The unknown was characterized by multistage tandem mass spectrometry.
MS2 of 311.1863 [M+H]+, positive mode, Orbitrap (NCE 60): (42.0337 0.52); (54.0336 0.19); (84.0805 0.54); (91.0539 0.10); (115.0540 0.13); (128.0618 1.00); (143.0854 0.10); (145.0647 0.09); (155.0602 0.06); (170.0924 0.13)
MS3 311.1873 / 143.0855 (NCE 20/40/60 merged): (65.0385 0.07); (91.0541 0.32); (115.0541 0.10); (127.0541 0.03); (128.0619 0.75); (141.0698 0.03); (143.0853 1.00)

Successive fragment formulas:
C18H23N4O+, minus C7H12N4O gives C11H11+
Q: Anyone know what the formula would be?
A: C18H22N4O
Q: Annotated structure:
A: Cc1c(C(=O)N2CC=C(c3ccccc3)CC2)nnn1C(C)C
